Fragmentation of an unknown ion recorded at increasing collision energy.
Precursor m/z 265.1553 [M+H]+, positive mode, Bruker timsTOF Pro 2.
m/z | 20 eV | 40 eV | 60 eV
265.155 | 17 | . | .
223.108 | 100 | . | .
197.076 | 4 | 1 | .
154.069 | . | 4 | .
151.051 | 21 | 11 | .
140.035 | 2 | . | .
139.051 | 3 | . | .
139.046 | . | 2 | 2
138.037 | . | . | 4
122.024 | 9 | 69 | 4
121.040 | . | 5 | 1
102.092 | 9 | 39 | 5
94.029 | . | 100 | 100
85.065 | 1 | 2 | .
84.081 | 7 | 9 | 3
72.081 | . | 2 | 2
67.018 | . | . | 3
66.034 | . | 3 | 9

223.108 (C11H15N2O3+) dominates at low energy and 94.029 (C5H4NO+) at high energy.
FORMULA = C14H20N2O3
SMILES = CC(C)Oc1cccnc1C(=O)N1CC(C)(CO)C1
